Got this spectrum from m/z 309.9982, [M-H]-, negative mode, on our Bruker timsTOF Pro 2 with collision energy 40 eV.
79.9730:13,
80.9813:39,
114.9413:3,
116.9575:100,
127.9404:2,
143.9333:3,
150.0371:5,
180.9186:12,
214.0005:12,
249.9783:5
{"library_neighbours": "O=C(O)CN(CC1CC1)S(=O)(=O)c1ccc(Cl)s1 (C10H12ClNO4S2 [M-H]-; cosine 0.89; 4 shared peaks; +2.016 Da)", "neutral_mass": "311.0053", "candidate_formulas": "C10H14ClNO4S2 (+0.6 ppm), C6H10ClF3N3O4P (+1.7 ppm), C10H12Cl2FN3OS (-2.4 ppm), C12H5F3N3O2P (-5.4 ppm), C9H3F2N7O2S (+5.7 ppm); 70 CHNOPSFCl formulas within 10 ppm", "formula": "C10H14ClNO4S2", "precursor_ion": "C10H13ClNO4S2-", "fragments": "116.9575 C4H2ClS-; 80.9813 C4HS-; 79.9730 C4S-", "smiles": "COC(=O)C(NS(=O)(=O)c1ccc(Cl)s1)C(C)C"}
